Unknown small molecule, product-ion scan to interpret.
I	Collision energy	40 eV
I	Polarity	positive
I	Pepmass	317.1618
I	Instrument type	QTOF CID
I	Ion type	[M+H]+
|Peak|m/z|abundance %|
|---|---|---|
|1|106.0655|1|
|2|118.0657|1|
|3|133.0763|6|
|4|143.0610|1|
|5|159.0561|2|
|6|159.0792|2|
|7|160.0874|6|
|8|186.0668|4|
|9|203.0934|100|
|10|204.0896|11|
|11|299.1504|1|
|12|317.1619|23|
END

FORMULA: C16H20N4O3
GROUPS: amide, alcohol, benzene ring
NAME: N-[4-(hydroxymethyl)oxan-4-yl]-3-methyl-4-(1H-1,2,4-triazol-1-yl)benzamide
SMILES: Cc1cc(C(=O)NC2(CO)CCOCC2)ccc1-n1cncn1
